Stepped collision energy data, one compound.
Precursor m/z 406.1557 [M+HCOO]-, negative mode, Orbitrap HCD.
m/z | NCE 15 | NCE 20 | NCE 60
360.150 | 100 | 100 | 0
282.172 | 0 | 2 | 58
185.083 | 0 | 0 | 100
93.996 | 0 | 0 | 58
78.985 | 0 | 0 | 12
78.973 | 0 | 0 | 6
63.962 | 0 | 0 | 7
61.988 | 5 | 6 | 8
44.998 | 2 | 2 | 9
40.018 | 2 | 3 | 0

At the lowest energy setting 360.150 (C17H22N5O2S-) is the base peak; at the highest, 185.083 (C10H9N4-) is.
Which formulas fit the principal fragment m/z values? 360.150 C17H22N5O2S-; 282.172 C16H20N5-; 185.083 C10H9N4-; 93.996 CH4NO2S-; 78.985 CH3O2S-. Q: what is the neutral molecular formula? C17H23N5O2S. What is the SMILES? c1cccc(-c2cc(NC3CCCC3CNS(C)(=O)=O)nc(C)n2)n1.
